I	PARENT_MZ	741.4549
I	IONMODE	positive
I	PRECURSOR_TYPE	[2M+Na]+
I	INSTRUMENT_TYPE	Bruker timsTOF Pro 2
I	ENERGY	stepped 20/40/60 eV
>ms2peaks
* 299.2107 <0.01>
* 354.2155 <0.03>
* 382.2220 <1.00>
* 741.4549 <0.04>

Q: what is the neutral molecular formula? C19H29N5O2. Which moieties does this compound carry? amide, piperidine. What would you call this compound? 1-methyl-N-{[7-(3-methylcyclobutanecarbonyl)-7-azaspiro[3.5]nonan-5-yl]methyl}-1H-1,2,3-triazole-4-carboxamide. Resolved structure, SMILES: CC1CC(C(=O)N2CCC3(CCC3)C(CNC(=O)c3cn(C)nn3)C2)C1.
